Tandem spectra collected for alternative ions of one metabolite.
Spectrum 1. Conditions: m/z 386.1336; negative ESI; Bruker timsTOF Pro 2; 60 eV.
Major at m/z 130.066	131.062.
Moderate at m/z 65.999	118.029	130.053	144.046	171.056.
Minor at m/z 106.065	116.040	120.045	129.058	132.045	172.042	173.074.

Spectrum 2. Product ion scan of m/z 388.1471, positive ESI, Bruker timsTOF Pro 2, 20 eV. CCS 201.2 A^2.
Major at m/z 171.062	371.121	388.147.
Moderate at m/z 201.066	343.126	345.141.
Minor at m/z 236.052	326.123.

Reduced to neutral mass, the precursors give 387.1409 from 386.1336 as [M-H]-, 387.1398 from 388.1471 as [M+H]+.
formula: C20H19F2N3O3
fragments: from the [M+H]+ precursor, 371.121 C20H17F2N2O3+, 201.066 C11H9N2O2+, 171.062 C9H9F2O+
smiles: Cc1ccc(-n2[nH]c(C(=O)NCc3cccc(OCC(F)F)c3)cc2=O)cc1
